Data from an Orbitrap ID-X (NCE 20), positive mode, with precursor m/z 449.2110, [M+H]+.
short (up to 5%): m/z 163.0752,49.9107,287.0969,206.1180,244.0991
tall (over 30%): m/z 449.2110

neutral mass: 448.2045
candidate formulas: C20H34Cl2F4N2 (+0.5 ppm), C26H29ClN4O (+1.6 ppm), C24H28N6OS (-1.8 ppm), C18H33ClF4N4S (-3.0 ppm), C24H33FN2OS2 (+4.2 ppm); 88 CHNOPSFCl formulas within 5 ppm
formula: C24H28N6OS
groups: amide; aniline nitrogen; thioether; benzene ring; pyridine; piperazine; imidazole
smiles: O=C(Cn1ccnc1-c1ccnc(N2CCSCC2)c1)N1CCN(c2ccccc2)CC1
name: 1-(4-PHENYLPIPERAZIN-1-YL)-2-{2-[2-(THIOMORPHOLIN-4-YL)PYRIDIN-4-YL]-1H-IMIDAZOL-1-YL}ETHAN-1-ONE
